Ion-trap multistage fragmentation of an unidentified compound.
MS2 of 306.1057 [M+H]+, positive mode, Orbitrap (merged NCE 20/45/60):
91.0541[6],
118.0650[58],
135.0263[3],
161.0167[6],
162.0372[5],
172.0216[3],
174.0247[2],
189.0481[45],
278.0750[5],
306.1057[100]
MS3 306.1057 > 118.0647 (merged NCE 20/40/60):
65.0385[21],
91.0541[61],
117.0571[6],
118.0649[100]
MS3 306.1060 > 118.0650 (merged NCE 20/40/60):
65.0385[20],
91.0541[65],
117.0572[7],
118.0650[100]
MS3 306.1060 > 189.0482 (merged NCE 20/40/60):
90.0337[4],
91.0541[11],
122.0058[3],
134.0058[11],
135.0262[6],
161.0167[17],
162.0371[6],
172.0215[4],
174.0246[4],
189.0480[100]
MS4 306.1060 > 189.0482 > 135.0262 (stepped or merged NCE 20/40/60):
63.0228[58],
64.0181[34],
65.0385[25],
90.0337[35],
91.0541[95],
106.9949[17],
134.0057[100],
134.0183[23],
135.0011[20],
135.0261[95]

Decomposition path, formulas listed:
C18H16N3S+ -(C10H8N2S)-> C8H8N+
C18H16N3S+ -(C10H8N2S)-> C8H8N+
C18H16N3S+ -(C8H7N)-> C10H9N2S+ -(C2H2N2)-> C8H7S+
Question: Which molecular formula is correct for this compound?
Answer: C18H15N3S
Question: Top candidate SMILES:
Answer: c1(C#N)c(N=Cc2c[nH]c3ccccc23)sc2c1CCCC2
